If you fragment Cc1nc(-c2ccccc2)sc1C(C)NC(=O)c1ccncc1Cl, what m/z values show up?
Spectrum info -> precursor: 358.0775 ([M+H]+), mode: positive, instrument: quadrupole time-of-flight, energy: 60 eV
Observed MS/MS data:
high (30-100%)	104.050,111.995 [C5H3ClN+],121.011,139.991,176.054 [C10H10NS+],202.069 [C12H12NS+],203.066
mid (5-30%)	84.985
Collision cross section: 185.8
